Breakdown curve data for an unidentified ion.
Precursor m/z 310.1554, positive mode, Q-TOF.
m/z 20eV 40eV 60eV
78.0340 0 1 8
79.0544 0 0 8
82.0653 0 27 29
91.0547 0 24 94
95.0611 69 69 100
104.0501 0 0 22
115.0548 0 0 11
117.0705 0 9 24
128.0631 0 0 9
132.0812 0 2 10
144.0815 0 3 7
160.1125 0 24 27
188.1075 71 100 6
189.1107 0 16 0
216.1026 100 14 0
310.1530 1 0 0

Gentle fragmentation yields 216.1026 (C13H14NO2+) as the main ion, while stronger fragmentation makes 95.0611 (C5H7N2+) the main ion.
{"adduct": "[M+H]+", "fragments": "216.1026 C13H14NO2+; 188.1075 C12H14NO+; 160.1125 C11H14N+; 117.0705 C9H9+; 115.0548 C9H7+; 104.0501 C7H6N+; 95.0611 C5H7N2+; 91.0547 C7H7+", "formula": "C18H19N3O2", "smiles": "N(C(=O)C(c1ccccc1)N1CCCCC1=O)c1ccncc1"}
